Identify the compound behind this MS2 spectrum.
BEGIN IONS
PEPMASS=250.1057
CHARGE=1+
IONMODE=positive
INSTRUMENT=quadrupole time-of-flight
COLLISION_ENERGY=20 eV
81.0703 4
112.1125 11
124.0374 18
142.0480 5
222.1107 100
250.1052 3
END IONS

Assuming [M+H-CH3OH]+, subtracting the adduct gives 250.1057 + 31.0189 = 281.1246 Da for the neutral.
Tolerance 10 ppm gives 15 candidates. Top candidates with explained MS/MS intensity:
C8H20N5O4P -2.3 ppm, 100%
C12H18F3NO3 +2.7 ppm, 100%
C9H19N3O7 +8.3 ppm, 100%
Candidates C12H18F3NO3 and C9H19N3O7 share identical fragment coverage; final call C12H18F3NO3 (+2.7 ppm, RDBE 3).
Candidate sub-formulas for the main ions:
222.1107 C10H15F3NO+, loss of carbon monoxide (CO)
142.0480 C4H7F3NO+, loss of C7H8O
124.0374 C4H5F3N+, loss of C7H10O2
112.1125 C7H14N+, loss of C4HF3O2
81.0703 C6H9+, loss of C5H6F3NO2
Cleaved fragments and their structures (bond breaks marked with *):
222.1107 *C1(N(C)C(=O)CC(F)(F)F)CCCCC1
142.0480 *N(C)C(=O)CC(F)(F)F
112.1125 *N(C)C1(*)CCCCC1
81.0703 *C1(*)CCCCC1
All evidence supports C12H18F3NO3 with the connectivity CN(C(=O)CC(F)(F)F)C1(C(=O)OC)CCCCC1.
